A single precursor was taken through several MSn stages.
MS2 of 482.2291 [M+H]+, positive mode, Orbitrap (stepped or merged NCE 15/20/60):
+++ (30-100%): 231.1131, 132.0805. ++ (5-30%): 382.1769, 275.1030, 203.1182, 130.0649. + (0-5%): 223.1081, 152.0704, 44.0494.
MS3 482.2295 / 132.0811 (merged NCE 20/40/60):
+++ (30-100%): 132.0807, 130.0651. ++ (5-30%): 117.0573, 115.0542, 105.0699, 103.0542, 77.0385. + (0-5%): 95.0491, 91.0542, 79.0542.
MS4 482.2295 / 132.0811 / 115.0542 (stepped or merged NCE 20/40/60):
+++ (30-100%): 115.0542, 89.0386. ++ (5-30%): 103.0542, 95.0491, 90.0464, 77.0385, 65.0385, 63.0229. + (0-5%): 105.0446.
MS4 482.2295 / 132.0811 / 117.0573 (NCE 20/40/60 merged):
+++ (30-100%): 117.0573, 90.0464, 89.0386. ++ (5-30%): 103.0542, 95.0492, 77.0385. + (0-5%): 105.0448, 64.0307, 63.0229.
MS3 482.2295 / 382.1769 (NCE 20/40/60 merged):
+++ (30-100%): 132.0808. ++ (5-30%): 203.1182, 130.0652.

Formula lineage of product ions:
C26H32N3O6+, minus C17H22N2O6 gives C9H10N+, minus H3N gives C9H7+
C26H32N3O6+, minus C17H22N2O6 gives C9H10N+, minus CH3 gives C8H7N+
C26H32N3O6+, minus C5H8O2 gives C21H24N3O4+
1. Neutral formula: C26H31N3O6
2. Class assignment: Organic acids and derivatives > Carboxylic acids and derivatives > Amino acids, peptides, and analogues
3. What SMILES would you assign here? C1COc2cc(NC(=O)C(C)NC(=O)C3Cc4ccccc4CN3C(=O)OC(C)(C)C)ccc2O1
